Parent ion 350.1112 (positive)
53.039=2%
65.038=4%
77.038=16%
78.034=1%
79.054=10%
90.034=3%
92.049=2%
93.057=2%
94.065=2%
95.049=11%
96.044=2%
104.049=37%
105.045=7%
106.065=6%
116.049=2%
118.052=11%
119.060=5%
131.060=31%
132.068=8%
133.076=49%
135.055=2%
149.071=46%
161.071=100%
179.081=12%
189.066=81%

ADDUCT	[M+H]+
CANDIDATE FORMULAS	C17H14F3N3O2 (+0.3 ppm), C13H26Cl2FNO2S (-1.7 ppm), C12H15ClF3N7 (+2.8 ppm), C9H21F2N5O3S2 (-4.2 ppm); 46 CHNOPSFCl formulas within 5 ppm
FORMULA	C17H14F3N3O2
FRAGMENTS	189.066 C10H9N2O2+; 161.071 C9H9N2O+; 149.071 C8H9N2O+; 133.076 C8H9N2+; 104.049 C7H6N+
DIAGNOSTIC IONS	77.038 = phenyl
SMILES	Cc1cc(C)n(CC(=O)Nc2ccccc2C(F)(F)F)c(=O)c1C#N
INSTRUMENT	Orbitrap ID-X, MSn scans merged into one pseudo-MS2
COLLISION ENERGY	stepped or merged NCE 15/20/40/60
